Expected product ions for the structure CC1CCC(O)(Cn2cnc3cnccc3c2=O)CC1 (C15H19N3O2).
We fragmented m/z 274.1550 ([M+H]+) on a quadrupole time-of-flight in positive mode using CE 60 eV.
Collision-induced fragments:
(66.034; 0.03); (78.034; 0.44); (93.045; 0.34); (103.030; 0.09); (105.045; 0.22); (107.061; 0.02); (120.056; 0.14) (C6H6N3+); (121.041; 0.10); (130.040; 0.11) (C7H4N3+); (131.025; 0.03) (C7H3N2O+); (148.051; 1.00) (C7H6N3O+); (162.067; 0.04) (C8H8N3O+)
CCS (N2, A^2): 167.8
